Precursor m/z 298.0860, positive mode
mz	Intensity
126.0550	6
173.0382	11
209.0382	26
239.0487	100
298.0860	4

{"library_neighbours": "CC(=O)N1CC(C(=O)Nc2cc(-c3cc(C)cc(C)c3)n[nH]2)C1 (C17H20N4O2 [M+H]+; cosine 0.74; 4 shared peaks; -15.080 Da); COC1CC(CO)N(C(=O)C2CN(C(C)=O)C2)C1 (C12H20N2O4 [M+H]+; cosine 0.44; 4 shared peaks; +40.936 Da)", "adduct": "[M+H]+", "neutral_mass": "297.0783", "candidate_formulas": "C12H15N3O4S (+1.3 ppm), C15H11F4NO (+3.5 ppm), C13H8FN7O (+4.3 ppm); 24 CHNOPSFCl formulas within 5 ppm", "formula": "C12H15N3O4S", "fragments": "239.0487 C10H11N2O3S+, 209.0382 C9H9N2O2S+, 173.0382 C6H9N2O2S+, 126.0550 C6H8NO2+", "smiles": "CC(=O)N1CC(C(=O)Nc2ncc(C3(O)COC3)s2)C1", "instrument": "Orbitrap ID-X", "collision_energy": "20% (normalized)"}
